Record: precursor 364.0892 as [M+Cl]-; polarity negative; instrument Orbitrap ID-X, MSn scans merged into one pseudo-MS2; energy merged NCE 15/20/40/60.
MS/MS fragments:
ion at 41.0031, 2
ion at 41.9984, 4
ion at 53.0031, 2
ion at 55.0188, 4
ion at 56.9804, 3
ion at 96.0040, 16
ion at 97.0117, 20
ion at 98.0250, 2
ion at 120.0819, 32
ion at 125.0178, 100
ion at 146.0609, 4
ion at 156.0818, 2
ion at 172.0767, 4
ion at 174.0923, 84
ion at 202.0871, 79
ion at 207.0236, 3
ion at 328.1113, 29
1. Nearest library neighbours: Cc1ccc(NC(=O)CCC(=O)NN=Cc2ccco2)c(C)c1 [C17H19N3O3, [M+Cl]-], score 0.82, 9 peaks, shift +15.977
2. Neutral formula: C17H19N3O2S
3. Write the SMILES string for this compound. Cc1ccc(NC(=O)CCC(=O)NN=Cc2cccs2)cc1C
